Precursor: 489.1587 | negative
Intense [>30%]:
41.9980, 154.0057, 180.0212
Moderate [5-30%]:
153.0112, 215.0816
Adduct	[M-H]-
Candidate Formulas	C28H27ClN2O4 (+0.1 ppm), C26H23FN4O5 (+1.5 ppm), C21H24ClF5N6 (-2.3 ppm), C14H32ClN8O5PS (+3.5 ppm); 184 CHNOPSFCl formulas within 5 ppm
Formula	C28H27ClN2O4
Precursor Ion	C28H26ClN2O4-
Fragments	215.0816 C12H11N2O2-, 153.0112 C8H6ClO-, 41.9980 CNO-
Smiles	CCc1ccc(N2C(=O)CC(N(CCc3ccc(OC)cc3)C(=O)c3ccc(Cl)cc3)C2=O)cc1
Instrument	Orbitrap ID-X
Collision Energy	NCE 60
